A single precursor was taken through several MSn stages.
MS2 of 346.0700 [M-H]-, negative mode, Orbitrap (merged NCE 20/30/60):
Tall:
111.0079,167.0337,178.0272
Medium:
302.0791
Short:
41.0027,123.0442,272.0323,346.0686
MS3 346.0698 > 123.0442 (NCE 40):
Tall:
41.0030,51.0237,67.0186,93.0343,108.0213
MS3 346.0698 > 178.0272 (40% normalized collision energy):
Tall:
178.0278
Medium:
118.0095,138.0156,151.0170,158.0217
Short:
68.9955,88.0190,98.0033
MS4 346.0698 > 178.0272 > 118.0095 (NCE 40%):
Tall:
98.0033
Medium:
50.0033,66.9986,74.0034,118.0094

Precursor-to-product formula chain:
C15H12F4NO4- -(C8H5F4NO2)-> C7H7O2-
Q: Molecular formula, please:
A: C15H13F4NO4
Q: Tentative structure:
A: O=C(O)C1C2CCC(O2)C1C(=O)Nc1ccc(F)c(C(F)(F)F)c1
